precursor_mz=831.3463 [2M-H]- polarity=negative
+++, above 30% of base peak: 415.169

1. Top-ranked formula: C22H28N2O4S
2. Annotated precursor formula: C44H55N4O8S2-
3. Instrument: Bruker timsTOF Pro 2
4. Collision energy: 20 eV
5. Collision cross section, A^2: 286.0
